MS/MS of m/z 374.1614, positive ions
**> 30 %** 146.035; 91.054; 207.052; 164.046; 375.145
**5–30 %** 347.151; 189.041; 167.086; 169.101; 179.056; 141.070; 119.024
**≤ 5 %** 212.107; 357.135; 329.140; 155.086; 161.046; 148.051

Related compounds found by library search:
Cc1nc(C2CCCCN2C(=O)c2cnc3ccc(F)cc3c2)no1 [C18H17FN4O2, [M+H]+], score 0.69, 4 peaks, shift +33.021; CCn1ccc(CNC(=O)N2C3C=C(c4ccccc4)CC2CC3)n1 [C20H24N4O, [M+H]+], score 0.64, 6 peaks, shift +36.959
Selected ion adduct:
[M+H]+
Possible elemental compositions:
C21H19N5O2 (+0.7 ppm), C18H20FN5O3 (-2.4 ppm), C10H22ClF2N9O2 (-3.2 ppm), C13H23F4N5OS (-4.9 ppm); 38 CHNOPSFCl formulas within 5 ppm
Which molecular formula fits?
C21H19N5O2
Rings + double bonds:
15
Connectivity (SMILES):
NC(=O)c1cnn2c(C(=O)N3C4C=C(c5ccccc5)CC3CC4)ccnc12
MS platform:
Orbitrap ID-X
Which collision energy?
45% (normalized)
